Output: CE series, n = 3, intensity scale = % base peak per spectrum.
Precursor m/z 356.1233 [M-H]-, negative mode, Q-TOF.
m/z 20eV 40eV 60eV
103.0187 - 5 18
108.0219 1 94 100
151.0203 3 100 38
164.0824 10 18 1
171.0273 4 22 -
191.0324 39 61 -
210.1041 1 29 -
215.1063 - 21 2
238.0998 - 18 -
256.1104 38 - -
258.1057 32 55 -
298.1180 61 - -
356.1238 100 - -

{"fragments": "298.1180 C14H15F3N3O-; 210.1041 C13H12N3-; 191.0324 C8H6F3O2-; 164.0824 C8H10N3O-; 151.0203 C8H4FO2-; 103.0187 C7H3O-", "formula": "C16H18F3N3O3", "smiles": "CC(C)c1cc(NC(=O)COc2ccccc2OCC(F)(F)F)[nH]n1", "name": "N-[3-(propan-2-yl)-1H-pyrazol-5-yl]-2-[2-(2,2,2-trifluoroethoxy)phenoxy]acetamide"}
